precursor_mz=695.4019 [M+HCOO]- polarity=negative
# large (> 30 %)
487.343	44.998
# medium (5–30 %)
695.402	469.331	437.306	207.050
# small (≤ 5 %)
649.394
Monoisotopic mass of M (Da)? 650.4030
Anyone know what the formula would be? C36H58O10
What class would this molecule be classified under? Prenol lipids / Terpene glycosides
Structure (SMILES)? CC1CCC2(C(=O)OC3OC(CO)C(O)C(O)C3O)CCC3(C)C(=CCC4C5(C)CCC(O)C(C)(CO)C5CCC43C)C2C1(C)O
Which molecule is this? Pedunculoside
Most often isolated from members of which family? Aquifoliaceae
MS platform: Orbitrap ID-X, MSn scans merged into one pseudo-MS2
Which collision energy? merged NCE 20/30/40/60
